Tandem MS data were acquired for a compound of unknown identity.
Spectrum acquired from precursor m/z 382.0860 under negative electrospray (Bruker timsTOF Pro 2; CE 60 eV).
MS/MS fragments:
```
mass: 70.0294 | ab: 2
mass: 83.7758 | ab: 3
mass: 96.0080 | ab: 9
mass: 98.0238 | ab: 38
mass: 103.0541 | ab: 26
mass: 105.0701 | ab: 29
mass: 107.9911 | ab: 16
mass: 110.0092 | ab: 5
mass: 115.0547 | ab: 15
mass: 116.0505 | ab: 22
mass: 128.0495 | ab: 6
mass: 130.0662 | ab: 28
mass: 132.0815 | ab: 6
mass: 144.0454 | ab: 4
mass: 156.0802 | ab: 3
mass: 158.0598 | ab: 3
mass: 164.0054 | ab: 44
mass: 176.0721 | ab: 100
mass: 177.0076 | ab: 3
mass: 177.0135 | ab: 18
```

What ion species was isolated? [M-H]-. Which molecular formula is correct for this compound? C19H17N3O4S. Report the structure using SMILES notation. c1cscc1-c1noc(CCC(=O)N2Cc3ccccc3CC2C(=O)O)n1.
